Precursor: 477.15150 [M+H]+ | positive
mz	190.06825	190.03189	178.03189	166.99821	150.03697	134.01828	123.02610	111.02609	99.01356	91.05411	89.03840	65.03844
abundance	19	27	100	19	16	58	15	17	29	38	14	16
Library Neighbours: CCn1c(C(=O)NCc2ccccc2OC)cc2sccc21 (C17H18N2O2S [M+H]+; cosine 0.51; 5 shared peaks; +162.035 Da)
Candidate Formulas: C15H30ClFN6O4S2 (-0.1 ppm), C23H25F5O3S (-0.5 ppm), C23H28N2O5S2 (+0.5 ppm), C22H24F4O7 (-3.3 ppm); 183 CHNOPSFCl formulas within 5 ppm
Formula: C23H28N2O5S2
Diagnostic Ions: 91.05411 = benzyl/tropylium
Class: Carboxylic acids and derivatives / Amino acids, peptides, and analogues
Smiles: CCOC(=O)C(CCc1ccccc1)NC1CSC(c2cccs2)CN(CC(=O)O)C1=O
Name: Temocapril
Instrument: Orbitrap ID-X, MSn scans merged into one pseudo-MS2
Collision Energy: merged NCE 20/30/40/60
